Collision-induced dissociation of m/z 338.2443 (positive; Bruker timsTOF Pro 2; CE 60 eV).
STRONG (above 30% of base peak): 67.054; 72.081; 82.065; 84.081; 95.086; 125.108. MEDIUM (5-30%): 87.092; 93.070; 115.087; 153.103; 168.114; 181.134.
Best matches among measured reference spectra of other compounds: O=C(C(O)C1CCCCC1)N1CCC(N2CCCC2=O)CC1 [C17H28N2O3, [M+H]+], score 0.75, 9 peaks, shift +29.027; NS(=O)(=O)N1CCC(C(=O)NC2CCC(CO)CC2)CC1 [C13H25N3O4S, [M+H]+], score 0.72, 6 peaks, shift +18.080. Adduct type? [M+H]+. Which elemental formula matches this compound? C18H31N3O3. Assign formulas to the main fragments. 125.108 C7H13N2+; 95.086 C7H11+; 84.081 C5H10N+; 82.065 C5H8N+; 72.081 C4H10N+. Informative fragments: 84.081 = tetrahydropyridinium (piperidine type). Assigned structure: C(O)(C(=O)N1CCC(N2CCN(C)CC2=O)CC1)C1CCCCC1. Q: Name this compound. 1-[1-(2-cyclohexyl-2-hydroxyacetyl)piperidin-4-yl]-4-methylpiperazin-2-one.
